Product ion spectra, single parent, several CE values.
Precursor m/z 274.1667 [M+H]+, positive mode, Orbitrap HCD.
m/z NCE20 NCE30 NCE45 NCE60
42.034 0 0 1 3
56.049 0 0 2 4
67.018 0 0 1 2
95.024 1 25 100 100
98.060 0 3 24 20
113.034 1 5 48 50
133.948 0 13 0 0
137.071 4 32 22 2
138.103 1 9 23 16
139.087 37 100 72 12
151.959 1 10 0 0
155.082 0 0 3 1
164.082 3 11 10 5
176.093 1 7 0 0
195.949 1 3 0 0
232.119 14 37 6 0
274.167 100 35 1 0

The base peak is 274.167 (C14H20N5O+) when the collision energy is low and 95.024 (C4H3N2O+) when it is high.
1. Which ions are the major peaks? 232.119 C11H14N5O+, 164.082 C8H10N3O+, 139.087 C7H11N2O+, 138.103 C7H12N3+, 137.071 C7H9N2O+, 95.024 C4H3N2O+
2. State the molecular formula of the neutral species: C14H19N5O
3. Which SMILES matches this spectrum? CCc1cc(NC(=O)c2ccnn2C(C)C)nc(C)n1
